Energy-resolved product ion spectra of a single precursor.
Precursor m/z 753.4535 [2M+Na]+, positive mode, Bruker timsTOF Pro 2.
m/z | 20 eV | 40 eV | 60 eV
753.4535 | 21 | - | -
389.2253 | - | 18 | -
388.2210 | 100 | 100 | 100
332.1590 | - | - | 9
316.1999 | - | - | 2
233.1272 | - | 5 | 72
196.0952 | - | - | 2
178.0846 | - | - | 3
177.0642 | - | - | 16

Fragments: 388.2210 C19H31N3NaO4+
Formula: C19H31N3O4
Smiles: CC(C)c1cc(C(=O)N(CCC(=O)O)C2CCOCC2)nn1C(C)(C)C
